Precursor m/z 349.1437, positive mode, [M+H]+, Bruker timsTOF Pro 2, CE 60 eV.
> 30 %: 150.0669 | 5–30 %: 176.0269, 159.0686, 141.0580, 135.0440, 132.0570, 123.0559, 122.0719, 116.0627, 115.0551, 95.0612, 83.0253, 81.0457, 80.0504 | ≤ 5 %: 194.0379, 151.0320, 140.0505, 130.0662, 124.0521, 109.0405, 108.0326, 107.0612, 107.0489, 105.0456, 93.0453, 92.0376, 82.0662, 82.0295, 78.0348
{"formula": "C17H21ClN4O2", "smiles": "COCCc1cc(NC(=O)N2CCc3cc(Cl)ccc3C2)n(C)n1"}
